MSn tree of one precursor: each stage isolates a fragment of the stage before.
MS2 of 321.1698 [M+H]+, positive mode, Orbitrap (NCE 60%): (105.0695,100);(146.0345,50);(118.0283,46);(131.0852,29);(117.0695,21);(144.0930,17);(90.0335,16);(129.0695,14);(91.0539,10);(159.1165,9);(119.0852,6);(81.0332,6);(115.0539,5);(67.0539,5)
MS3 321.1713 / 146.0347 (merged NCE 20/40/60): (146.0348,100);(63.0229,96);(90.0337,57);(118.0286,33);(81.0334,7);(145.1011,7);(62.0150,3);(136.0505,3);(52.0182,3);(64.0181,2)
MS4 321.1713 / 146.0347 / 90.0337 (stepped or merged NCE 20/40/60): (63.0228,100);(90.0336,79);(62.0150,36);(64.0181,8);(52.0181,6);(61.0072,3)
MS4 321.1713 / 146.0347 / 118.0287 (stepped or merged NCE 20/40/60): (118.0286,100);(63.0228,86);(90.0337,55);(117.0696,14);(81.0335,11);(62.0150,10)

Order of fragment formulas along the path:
C19H21N4O+, minus C12H17N gives C7H4N3O+, minus CN2O gives C6H4N+
C19H21N4O+, minus C12H17N gives C7H4N3O+, minus N2 gives C7H4NO+
Top-ranked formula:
C19H20N4O
Give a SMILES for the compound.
Cc1ccccc1C1CCN(C(=O)c2ccc3n[nH]nc3c2)CC1
